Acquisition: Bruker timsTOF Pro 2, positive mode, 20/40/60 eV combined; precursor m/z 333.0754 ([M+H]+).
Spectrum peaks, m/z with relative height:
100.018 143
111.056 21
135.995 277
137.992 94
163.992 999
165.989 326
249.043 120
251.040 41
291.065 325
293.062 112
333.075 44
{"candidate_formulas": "C15H13ClN4O3 (+1.5 ppm), C9H14F6O6 (-4.0 ppm), C12H23Cl2O4P (-9.0 ppm); 98 CHNOPSFCl formulas within 10 ppm", "formula": "C15H13ClN4O3", "fragments": "291.065 C13H12ClN4O2+; 249.043 C12H10ClN2O2+; 163.992 C8H3ClNO+; 135.995 C7H3ClN+; 100.018 C7H2N+", "rdbe": "11", "groups": "amide, nitrile, benzene ring, morpholine, aryl chloride", "smiles": "Cc1nc(C2CN(C(=O)c3cc(C#N)ccc3Cl)CCO2)no1"}
